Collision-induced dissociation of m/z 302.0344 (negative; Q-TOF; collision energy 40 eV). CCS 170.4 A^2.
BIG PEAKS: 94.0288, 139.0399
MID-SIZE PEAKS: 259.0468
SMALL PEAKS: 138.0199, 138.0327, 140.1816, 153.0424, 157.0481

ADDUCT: [M-H]-
CANDIDATE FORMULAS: C11H13NO7S (+1.3 ppm), C14H10ClN3O3 (+2.0 ppm), C8H11F2NO9 (+4.9 ppm), C8H12ClF2N3O5 (-5.5 ppm), C9H10FN5O4S (-6.9 ppm); 60 CHNOPSFCl formulas within 10 ppm
FORMULA: C11H13NO7S
FRAGMENTS: 139.0399 C7H7O3-
GROUPS: carboxylic acid, ester, methoxy, sulfonamide, furan
SMILES: C1(C(=O)O)CN(S(=O)(=O)c2cc(C(=O)OC)c(C)o2)C1
